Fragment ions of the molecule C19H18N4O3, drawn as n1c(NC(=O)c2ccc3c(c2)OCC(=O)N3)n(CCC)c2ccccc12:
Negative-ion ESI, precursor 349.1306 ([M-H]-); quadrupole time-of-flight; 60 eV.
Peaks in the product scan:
106.031 567
117.048 38
118.031 52
120.046 249
131.050 100
132.058 768
147.027 54
148.036 32
158.036 999
Collision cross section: 189.5
